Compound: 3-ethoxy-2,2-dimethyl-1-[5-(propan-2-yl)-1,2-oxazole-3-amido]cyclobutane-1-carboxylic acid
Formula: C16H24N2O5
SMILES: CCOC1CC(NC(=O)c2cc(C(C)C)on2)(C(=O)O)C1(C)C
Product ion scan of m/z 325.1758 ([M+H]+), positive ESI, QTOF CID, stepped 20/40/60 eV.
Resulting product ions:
97.065 11 C6H9O+
122.061 13 C7H8NO+
138.056 30 C7H8NO2+
205.134 7 C12H17N2O+
207.082 9
233.129 27 C13H17N2O2+
261.124 17 C14H17N2O3+
279.171 100 C15H23N2O3+
Collision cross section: 178.4
